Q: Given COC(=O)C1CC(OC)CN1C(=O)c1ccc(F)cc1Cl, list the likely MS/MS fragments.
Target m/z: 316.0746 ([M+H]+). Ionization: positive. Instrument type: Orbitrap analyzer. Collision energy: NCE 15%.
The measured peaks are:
strong (>30%): 156.985 [C7H3ClFO+] 256.053 [C12H12ClFNO2+]
medium (5-30%): 284.048 [C13H12ClFNO3+] 316.074 [C14H16ClFNO4+]
